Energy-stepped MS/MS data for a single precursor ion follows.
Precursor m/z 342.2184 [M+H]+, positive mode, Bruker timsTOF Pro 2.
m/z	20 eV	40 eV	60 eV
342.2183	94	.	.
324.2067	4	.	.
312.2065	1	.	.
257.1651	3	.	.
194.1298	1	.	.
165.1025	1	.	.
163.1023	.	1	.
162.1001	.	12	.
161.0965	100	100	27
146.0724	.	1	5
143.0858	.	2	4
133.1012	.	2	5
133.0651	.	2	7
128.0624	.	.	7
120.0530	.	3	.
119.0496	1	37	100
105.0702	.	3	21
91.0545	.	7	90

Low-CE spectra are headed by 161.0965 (C11H13O+); high-CE spectra are headed by 119.0496 (C8H7O+).
1. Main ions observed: 161.0965 C11H13O+, 119.0496 C8H7O+, 105.0702 C8H9+, 91.0545 C7H7+
2. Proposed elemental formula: C20H27N3O2
3. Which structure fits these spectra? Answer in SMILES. CCn1ccnc1C1OCCC1NCc1cccc2c1OC(C)(C)C2
